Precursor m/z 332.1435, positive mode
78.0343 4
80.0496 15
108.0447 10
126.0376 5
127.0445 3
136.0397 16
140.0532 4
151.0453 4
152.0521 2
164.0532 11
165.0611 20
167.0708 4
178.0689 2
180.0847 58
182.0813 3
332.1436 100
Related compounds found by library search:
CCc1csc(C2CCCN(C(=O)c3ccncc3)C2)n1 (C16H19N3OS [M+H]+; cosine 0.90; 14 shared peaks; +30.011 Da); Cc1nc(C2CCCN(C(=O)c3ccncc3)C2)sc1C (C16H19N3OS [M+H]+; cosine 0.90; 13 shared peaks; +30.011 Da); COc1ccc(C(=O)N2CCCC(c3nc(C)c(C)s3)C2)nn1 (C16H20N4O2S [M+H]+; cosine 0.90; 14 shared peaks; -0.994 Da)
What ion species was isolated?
[M+H]+
Candidate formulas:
C12H24F2NO5P (+0.6 ppm), C17H21N3O2S (+2.3 ppm), C14H22F5NS (-9.3 ppm); 55 CHNOPSFCl formulas within 10 ppm
Neutral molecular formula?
C17H21N3O2S
Give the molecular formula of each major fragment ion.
180.0847 C10H14NS+, 165.0611 C9H11NS+, 136.0397 C7H6NO2+
Detected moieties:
amide, pyridine, piperidine, thiazole
Structure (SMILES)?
Cc1nc(C2CCCN(C(=O)c3ccn(C)c(=O)c3)C2)sc1C
Instrument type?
Bruker timsTOF Pro 2
CE:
20/40/60 eV combined
Collision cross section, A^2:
178.7
